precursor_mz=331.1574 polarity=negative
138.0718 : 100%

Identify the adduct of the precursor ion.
[M-H]-
Formula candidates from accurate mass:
C17H21FN4O2 (-0.5 ppm), C9H23ClF2N8O (-1.4 ppm), C10H18F2N10O (+4.1 ppm); 22 CHNOPSFCl formulas within 5 ppm
Which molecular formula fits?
C17H21FN4O2
Which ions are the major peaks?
138.0718 C8H9FN-
Determine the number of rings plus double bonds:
9
Identify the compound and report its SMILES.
CCc1ccc(NC(=O)Nc2cnn(CC3CCCO3)c2)cc1F
Which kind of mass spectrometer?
Orbitrap ID-X
Which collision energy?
NCE 20%
